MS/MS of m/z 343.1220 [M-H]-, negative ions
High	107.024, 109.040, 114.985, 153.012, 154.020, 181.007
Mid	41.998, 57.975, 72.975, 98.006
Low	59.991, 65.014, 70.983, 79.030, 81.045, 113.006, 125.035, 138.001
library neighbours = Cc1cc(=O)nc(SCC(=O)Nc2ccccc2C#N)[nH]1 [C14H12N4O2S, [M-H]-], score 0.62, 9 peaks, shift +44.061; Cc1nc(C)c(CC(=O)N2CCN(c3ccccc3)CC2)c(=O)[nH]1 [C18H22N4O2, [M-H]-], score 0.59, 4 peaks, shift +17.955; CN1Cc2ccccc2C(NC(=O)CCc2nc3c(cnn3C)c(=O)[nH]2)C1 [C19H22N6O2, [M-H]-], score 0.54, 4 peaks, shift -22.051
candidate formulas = C10H17FN10OS (+0.4 ppm), C15H19F3N4S (+3.0 ppm), C17H20N4O2S (-4.1 ppm), C9H21FN6O5S (+4.2 ppm), C17H26ClO3P (-4.5 ppm); 36 CHNOPSFCl formulas within 5 ppm
formula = C17H20N4O2S
fragments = 154.020 C6H6N2OS-, 153.012 C6H5N2OS-, 107.024 C5H3N2O-
smiles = Cc1cc(=O)nc(SCC(=O)N2CCN(c3ccccc3)CC2)[nH]1
instrument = Orbitrap ID-X
collision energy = NCE 60
